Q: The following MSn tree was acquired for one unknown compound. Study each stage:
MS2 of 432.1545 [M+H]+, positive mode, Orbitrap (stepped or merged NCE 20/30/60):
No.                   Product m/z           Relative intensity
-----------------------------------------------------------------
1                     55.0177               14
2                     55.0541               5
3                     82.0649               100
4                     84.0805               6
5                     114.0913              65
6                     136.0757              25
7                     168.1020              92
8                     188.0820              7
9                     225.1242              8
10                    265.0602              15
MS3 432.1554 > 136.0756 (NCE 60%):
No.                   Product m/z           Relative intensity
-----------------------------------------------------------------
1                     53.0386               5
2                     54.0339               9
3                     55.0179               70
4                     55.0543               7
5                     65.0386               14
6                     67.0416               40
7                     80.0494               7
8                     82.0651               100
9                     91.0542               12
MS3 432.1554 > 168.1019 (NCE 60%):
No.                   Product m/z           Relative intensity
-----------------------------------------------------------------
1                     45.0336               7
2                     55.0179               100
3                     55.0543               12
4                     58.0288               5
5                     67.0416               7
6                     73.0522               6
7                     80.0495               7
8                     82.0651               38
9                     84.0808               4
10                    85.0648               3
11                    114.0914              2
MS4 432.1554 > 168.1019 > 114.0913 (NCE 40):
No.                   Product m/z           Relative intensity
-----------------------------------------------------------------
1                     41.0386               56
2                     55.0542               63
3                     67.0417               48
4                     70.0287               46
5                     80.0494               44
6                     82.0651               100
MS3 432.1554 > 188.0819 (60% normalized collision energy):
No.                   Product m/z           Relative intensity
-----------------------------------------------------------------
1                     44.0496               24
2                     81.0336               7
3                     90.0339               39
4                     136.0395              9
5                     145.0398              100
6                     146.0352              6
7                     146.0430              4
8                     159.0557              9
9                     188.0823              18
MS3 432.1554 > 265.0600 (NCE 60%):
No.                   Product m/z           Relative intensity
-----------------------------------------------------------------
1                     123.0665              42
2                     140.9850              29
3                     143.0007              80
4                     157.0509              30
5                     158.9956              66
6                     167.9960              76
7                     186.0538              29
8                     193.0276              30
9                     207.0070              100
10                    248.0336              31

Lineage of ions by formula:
C19H23ClN7O3+ -(C11H13ClN6O2)-> C8H10NO+
C19H23ClN7O3+ -(C10H9ClN6O)-> C9H14NO2+ -(C3H2O)-> C6H12NO+
C19H23ClN7O3+ -(C9H13NO2)-> C10H10ClN6O+
formula	C19H22ClN7O3
smiles	C=CC(=O)N1CC(COc2nc(Nc3cnn(C)c3)nc3[nH]cc(Cl)c23)C(OC)C1
